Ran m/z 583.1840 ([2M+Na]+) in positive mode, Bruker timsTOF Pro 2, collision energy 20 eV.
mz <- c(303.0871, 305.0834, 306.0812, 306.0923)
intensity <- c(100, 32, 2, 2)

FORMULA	C14H17ClN2O2
FRAGMENTS	303.0871 C14H17ClN2NaO2+
